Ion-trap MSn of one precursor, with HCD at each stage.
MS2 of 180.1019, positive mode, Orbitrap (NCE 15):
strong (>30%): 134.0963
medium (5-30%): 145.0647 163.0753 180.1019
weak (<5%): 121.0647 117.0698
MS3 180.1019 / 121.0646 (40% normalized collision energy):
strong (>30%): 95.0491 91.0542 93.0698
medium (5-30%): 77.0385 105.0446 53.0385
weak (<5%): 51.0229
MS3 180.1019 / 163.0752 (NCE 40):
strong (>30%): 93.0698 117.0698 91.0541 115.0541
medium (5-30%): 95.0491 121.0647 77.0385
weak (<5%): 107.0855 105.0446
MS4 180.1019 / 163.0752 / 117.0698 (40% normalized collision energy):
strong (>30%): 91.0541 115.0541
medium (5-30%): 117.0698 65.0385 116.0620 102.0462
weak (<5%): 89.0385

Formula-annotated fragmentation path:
C10H14NO2+, minus C2H5NO gives C8H9O+
C10H14NO2+, minus H3N gives C10H11O2+, minus CH2O2 gives C9H9+
1. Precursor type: [M+H]+
2. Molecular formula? C10H13NO2
3. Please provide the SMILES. Cc1ccc(CC(N)C(=O)O)cc1
